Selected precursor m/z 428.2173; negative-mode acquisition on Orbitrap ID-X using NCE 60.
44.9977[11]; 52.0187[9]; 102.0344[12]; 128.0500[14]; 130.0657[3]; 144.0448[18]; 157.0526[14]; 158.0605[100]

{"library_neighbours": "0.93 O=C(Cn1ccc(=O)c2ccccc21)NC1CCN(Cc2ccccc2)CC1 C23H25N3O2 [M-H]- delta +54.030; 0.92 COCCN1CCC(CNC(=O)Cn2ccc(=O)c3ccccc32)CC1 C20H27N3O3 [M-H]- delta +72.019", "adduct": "[M+HCOO]-", "neutral_mass": "383.2209", "candidate_formulas": "C22H32ClF2N (-0.1 ppm), C19H33ClF3NO (-3.1 ppm), C12H27F2N9O3 (-3.6 ppm), C23H27F2N3 (+4.7 ppm), C22H29N3O3 (-4.7 ppm); 24 CHNOPSFCl formulas within 5 ppm", "formula": "C22H29N3O3", "fragments": "158.0605 C10H8NO-; 157.0526 C10H7NO-; 144.0448 C9H6NO-; 130.0657 C9H8N-; 128.0500 C9H6N-; 52.0187 C3H2N-", "smiles": "O=C(Cn1ccc(=O)c2ccccc21)NCC1(N2CCOCC2)CCCCC1"}
